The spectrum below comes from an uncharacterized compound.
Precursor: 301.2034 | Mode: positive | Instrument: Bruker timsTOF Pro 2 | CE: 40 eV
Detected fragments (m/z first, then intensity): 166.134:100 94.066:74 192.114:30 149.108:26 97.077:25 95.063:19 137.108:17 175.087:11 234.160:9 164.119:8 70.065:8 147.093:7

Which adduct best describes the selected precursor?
[M+H-H2O]+
Monoisotopic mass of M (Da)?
318.2056
Which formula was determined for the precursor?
C17H25N4O+
For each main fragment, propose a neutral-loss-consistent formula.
192.114 C10H14N3O+, 166.134 C9H16N3+, 94.066 C6H8N+
Give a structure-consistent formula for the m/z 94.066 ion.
C6H8N+
Which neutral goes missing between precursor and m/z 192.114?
C7H11N
State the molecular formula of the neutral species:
C17H26N4O2
Determine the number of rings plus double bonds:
7
Which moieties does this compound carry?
secondary amine, pyrazole
State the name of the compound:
[(3,5-diethyl-1,2-oxazol-4-yl)methyl]({[(2S,3R)-2-(1-methyl-1H-pyrazol-4-yl)oxolan-3-yl]methyl})amine
Q: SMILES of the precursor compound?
CCc1noc(CC)c1CNCC1CCOC1c1cnn(C)c1
